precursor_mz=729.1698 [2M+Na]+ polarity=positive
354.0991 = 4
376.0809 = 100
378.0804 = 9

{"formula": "C14H18F3NO4S", "precursor_ion": "C28H36F6N2NaO8S2+", "instrument": "Bruker timsTOF Pro 2", "collision_energy": "20 eV", "ccs": "232.4"}
